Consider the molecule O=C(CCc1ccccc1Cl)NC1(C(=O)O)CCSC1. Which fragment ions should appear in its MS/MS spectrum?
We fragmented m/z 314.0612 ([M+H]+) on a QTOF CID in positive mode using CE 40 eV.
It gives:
strong (>30%): 139.031 [C8H8Cl+] 131.017 [C5H7O2S+] 103.055 [C8H7+]
medium (5-30%): 102.038 [C4H8NS+] 125.016 [C7H6Cl+] 148.043 [C5H10NO2S+] 87.027 [C4H7S+] 85.012 [C4H5S+]
weak (<5%): 77.040 [C6H5+]
Ion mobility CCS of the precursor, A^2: 162.1
